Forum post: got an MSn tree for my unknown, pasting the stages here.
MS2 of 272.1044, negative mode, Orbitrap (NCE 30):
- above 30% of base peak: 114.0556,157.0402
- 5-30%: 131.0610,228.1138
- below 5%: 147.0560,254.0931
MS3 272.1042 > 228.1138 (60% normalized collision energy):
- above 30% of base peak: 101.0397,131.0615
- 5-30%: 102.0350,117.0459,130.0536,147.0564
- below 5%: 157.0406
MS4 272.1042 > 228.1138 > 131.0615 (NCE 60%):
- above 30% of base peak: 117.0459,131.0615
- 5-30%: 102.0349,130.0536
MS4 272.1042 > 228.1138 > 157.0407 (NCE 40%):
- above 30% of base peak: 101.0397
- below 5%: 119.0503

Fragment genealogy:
C14H14N3O3- -(CO2)-> C13H14N3O- -(C5H7NO)-> C8H7N2-
C14H14N3O3- -(CO2)-> C13H14N3O- -(C4H9N)-> C9H5N2O-
adduct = [M-H]-
formula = C14H15N3O3
smiles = O=C(O)C1CCCN1C(=O)Cc1[nH]nc2ccccc12
